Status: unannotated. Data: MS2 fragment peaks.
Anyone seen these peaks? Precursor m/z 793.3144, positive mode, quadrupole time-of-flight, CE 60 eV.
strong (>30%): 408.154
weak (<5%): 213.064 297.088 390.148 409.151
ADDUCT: [2M+Na]+
FORMULA: C20H23N3O5
SMILES: NC(=O)COc1cccc(CNC(=O)C2CCCCN2C(=O)c2ccco2)c1
